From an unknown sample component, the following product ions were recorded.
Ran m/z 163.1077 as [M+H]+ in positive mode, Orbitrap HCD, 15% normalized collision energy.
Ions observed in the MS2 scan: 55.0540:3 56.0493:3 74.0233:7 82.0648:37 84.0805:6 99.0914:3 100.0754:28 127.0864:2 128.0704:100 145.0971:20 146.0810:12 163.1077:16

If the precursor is [M+H]+, then M = 163.1077 - 1.0073 = 162.1004 Da.
Formula: C6H14N2O3 | error -0.1 ppm | RDBE 1 | only hit within 5 ppm
Product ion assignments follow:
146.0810 C6H12NO3+, loss of ammonia (H3N)
145.0971 C6H13N2O2+, loss of water (H2O)
128.0704 C6H10NO2+, loss of H5NO
100.0754 C5H10NO+, loss of CH5NO2
82.0648 C5H8N+, loss of CH7NO3
Final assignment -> 5-hydroxylysine, C6H14N2O3, NCC(O)CCC(N)C(=O)O
Based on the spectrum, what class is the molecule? Carboxylic acids and derivatives
